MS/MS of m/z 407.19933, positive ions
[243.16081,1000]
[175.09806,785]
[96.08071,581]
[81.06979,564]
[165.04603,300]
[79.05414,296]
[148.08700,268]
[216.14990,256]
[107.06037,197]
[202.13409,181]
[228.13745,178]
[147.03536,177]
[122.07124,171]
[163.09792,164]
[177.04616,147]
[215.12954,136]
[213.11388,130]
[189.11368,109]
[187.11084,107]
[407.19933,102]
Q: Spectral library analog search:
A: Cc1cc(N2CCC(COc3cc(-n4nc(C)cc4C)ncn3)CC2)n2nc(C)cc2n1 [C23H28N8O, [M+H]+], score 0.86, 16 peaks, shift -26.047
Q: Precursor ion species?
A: [M+H]+
Q: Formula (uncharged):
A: C22H23FN6O
Q: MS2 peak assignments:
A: 243.16081 C14H19N4+; 175.09806 C9H11N4+; 165.04603 C8H6FN2O+; 96.08071 C6H10N+; 81.06979 C6H9+
Q: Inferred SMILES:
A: Cc1cc(N2CCC(Cn3cnc4cc(F)ccc4c3=O)CC2)n2nc(C)cc2n1
Q: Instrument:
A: Orbitrap ID-X
Q: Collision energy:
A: NCE 60%
